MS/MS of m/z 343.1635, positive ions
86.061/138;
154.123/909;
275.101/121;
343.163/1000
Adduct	[M+H]+
Neutral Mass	342.1555
Candidate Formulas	C17H21F3N2O2 (+2.1 ppm), C9H20F2N8O4 (-3.9 ppm), C16H29ClF2OS (-9.8 ppm); 57 CHNOPSFCl formulas within 10 ppm
Formula	C17H21F3N2O2
Precursor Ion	C17H22F3N2O2+
Smiles	O=C(Nc1cccc(C(F)(F)F)c1)C1COCCN1C1CCCC1
Instrument	Bruker timsTOF Pro 2
Collision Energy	20 eV
Ccs	181.9
